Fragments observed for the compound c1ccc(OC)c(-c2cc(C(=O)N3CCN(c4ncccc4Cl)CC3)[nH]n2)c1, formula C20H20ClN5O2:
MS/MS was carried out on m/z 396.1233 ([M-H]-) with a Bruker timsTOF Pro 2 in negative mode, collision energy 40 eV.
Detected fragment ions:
66.035 (I=4) C4H4N-
91.031 (I=33) C5H3N2-
118.029 (I=9)
127.007 (I=100) C5H4ClN2-
158.049 (I=12)
173.072 (I=66) C10H9N2O-
186.043 (I=2)
196.028 (I=2) C8H7ClN3O-
196.063 (I=4)
199.088 (I=6)
226.062 (I=7) C12H8N3O2-
227.070 (I=24)
228.078 (I=5) C12H10N3O2-
242.094 (I=72) C13H12N3O2-
254.095 (I=2)
396.125 (I=3) C20H19ClN5O2-
Ion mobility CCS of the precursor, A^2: 204.5
